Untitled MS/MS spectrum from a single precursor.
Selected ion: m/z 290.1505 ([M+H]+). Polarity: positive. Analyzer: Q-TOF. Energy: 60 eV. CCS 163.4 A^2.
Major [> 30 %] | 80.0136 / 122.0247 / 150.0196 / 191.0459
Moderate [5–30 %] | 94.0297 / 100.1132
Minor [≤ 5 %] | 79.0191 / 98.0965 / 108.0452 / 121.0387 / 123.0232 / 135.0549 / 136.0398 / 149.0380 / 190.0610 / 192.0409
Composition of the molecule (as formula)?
C15H19N3O3
In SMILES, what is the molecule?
Cc1oc2ncn(C)c(=O)c2c1C(=O)N1CCCCCC1
